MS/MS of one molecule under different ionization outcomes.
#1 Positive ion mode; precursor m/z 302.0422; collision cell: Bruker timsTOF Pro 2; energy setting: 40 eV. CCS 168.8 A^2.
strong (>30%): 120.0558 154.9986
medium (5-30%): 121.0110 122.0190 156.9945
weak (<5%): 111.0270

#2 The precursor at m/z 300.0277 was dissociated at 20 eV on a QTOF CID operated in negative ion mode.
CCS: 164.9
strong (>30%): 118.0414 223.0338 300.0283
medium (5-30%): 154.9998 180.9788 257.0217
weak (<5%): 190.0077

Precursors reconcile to 301.0349 from 302.0422 as [M+H]+; 301.0350 from 300.0277 as [M-H]-.
Molecular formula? C14H11N3OS2
What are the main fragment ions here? from the [M+H]+ precursor, 154.9986 C7H7S2+; 122.0190 C7H6S+; 121.0110 C7H5S+; 120.0558 C6H6N3+; 111.0270 C6H7S+
Give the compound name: N-(3-cyanopyridin-4-yl)-4H,6H,7H-thieno[3,2-c]thiopyran-4-carboxamide
Translate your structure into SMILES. N#Cc1cnccc1NC(=O)C1SCCc2sccc21
